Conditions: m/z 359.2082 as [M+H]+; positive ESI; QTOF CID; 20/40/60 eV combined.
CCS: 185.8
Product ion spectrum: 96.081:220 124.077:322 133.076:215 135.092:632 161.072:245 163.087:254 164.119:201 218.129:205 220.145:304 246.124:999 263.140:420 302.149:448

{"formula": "C19H26N4O3", "smiles": "Cc1c(C2C(C(=O)NCC3=CCCOC3)CC(=O)N2C2CC2)cnn1C"}
